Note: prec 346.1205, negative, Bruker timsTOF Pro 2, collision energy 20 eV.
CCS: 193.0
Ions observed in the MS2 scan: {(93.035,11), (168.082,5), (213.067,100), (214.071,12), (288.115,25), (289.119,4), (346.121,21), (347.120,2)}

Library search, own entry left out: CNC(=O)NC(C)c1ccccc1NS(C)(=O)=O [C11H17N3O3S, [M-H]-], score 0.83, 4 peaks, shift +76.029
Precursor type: [M-H]-
Possible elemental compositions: C20H17N3O3 (+2.3 ppm), C12H18F5N3O3 (+2.7 ppm), C14H25ClF3NOS (-5.7 ppm), C15H23F2N3S2 (-6.8 ppm), C10H27ClN5O2PS (-9.7 ppm); 76 CHNOPSFCl formulas within 10 ppm
Which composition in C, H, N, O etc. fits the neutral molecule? C20H17N3O3
What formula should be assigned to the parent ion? C20H16N3O3-
Resolved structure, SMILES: C(=O)(COc1ccc(C(=O)Nc2ccccn2)cc1)Nc1ccccc1
